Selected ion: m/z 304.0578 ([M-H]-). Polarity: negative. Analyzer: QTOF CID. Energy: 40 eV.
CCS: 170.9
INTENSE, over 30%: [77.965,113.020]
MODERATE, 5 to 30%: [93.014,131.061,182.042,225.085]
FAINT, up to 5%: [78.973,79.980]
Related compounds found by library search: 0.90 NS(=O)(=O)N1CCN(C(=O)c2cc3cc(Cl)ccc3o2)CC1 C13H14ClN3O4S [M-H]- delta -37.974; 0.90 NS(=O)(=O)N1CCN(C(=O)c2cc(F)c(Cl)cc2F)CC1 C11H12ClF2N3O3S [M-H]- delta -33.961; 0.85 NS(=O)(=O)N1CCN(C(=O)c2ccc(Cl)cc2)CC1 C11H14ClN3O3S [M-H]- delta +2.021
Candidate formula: C11H13F2N3O3S
Identify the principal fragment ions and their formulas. 225.085 C11H11F2N2O-; 182.042 C9H6F2NO-; 113.020 C6H3F2-; 93.014 C6H2F-; 77.965 NO2S-
Please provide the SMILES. NS(=O)(=O)N1CCN(C(=O)c2ccc(F)c(F)c2)CC1
